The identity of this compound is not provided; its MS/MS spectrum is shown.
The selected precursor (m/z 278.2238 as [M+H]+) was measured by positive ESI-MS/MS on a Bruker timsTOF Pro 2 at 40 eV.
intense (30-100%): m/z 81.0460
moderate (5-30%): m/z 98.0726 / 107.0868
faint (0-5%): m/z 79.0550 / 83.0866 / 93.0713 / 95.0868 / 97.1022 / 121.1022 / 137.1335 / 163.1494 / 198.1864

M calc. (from [M+H]+): 278.2238 - 1.0073 = 277.2165 Da
Formula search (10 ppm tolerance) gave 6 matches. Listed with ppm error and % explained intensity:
C13H28FN3O2 -0.1 ppm, 75%
C14H32NO2P -2.0 ppm, 87%
C16H27N3O +4.0 ppm, 100%
Chosen: C16H27N3O. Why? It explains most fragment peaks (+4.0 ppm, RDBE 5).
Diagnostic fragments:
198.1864 C12H24NO+, loss of C4H4N2
107.0868 C8H11+, loss of C8H17N3O
98.0726 C4H8N3+, loss of C12H20O
97.1022 C7H13+, loss of C9H15N3O
81.0460 C4H5N2+, loss of C12H23NO
Rough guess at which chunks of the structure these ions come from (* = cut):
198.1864 *NC(=O)CC1CCC(C(C)(C)C)CC1
98.0726 *NCc1ncc[nH]1
81.0460 *Cc1ncc[nH]1
Pretty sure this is CC(C)(C)C1CCC(CC(=O)NCc2ncc[nH]2)CC1 - formula checks out as C16H27N3O.
